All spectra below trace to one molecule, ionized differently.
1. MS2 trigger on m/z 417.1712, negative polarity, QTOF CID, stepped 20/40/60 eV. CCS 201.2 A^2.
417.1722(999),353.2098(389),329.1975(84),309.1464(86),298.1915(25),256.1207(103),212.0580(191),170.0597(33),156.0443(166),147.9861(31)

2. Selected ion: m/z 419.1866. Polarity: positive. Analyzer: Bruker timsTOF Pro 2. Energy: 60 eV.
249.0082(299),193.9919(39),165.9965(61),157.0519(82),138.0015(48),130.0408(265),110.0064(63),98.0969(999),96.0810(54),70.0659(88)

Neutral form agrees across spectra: 418.1785 from 417.1712 as [M-H]-; 418.1793 from 419.1866 as [M+H]+.
{"formula": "C19H26N6O3S", "fragments": "from the [M-H]- precursor, 353.2098 C19H25N6O-; 309.1464 C16H17N6O-; 256.1207 C13H14N5O-", "smiles": "CC(C)CN(C(=O)c1ccc2c(c1)S(=O)(=O)Nc1ncnn1-2)C1CCN(C)CC1"}
